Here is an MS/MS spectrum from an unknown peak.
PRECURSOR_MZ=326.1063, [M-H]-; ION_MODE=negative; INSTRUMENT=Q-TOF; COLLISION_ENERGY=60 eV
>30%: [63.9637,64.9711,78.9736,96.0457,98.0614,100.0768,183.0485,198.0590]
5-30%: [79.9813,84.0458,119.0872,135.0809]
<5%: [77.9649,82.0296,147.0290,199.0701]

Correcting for [M-H]-, the parent compound comes out at 326.1063 + 1.0073 = 327.1136 Da.
49 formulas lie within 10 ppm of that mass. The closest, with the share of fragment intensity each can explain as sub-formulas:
C13H23F2NO2S2 -0.8 ppm, 100%
C15H21NO5S -1.4 ppm, 100%
C11H17N7O3S +6.8 ppm, 100%
Fragment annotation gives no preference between C15H21NO5S and C11H17N7O3S; C15H21NO5S is the formula (-1.4 ppm, RDBE 6).
Fragments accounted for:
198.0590 C9H12NO2S-, loss of C6H8O3
183.0485 C9H11O2S-, loss of C6H9NO3
100.0768 C5H10NO-, loss of C10H10O4S
98.0614 C5H8NO-, loss of C10H12O4S
84.0458 C4H6NO-, loss of C11H14O4S
79.9813 H2NO2S-, loss of C15H18O3
78.9736 HNO2S-, loss of C15H19O3
64.9711 HO2S-, loss of C15H19NO3
63.9637 O2S-, loss of C15H20NO3
Each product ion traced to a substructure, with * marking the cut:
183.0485 *c1ccc(C(C)C)c(S(*)(=O)=O)c1
100.0768 *N1CCC(O)C1C
98.0614 *N1CCC(O)C1C
84.0458 *C1C(O)CCN1*
Taken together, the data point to CC(C)c1ccc(C(=O)O)cc1S(=O)(=O)N1CCC(O)C1C (C15H21NO5S).
